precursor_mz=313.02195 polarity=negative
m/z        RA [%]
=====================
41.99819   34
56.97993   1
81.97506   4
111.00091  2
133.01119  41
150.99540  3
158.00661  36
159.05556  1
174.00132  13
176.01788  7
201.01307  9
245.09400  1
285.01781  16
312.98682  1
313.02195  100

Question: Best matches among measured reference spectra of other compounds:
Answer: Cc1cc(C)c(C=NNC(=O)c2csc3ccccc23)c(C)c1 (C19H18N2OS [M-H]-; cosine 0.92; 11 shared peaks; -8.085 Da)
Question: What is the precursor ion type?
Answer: [M-H]-
Question: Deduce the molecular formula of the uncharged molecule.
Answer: C16H11ClN2OS
Question: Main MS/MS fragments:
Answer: 201.01307 C10H5N2OS-, 174.00132 C9H4NOS-, 158.00661 C9H4NS-, 133.01119 C8H5S-, 41.99819 CNO-
Question: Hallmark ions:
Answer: 41.99819 = cyanate
Question: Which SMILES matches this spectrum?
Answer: O=C(NN=Cc1cccc(Cl)c1)c1csc2ccccc12
Question: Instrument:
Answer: Orbitrap ID-X
Question: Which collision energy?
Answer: NCE 20/30/60 merged
